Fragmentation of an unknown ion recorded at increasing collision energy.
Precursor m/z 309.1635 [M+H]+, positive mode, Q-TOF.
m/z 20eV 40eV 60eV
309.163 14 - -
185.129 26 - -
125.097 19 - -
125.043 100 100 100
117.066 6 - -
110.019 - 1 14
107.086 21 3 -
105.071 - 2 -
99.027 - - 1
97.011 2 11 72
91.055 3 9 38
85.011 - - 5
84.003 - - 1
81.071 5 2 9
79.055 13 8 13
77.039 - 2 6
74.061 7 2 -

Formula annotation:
C16H24N2O2S
Annotated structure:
CC(NC(=O)NC1CCOC(C2CC2)C1)c1ccc(C)s1
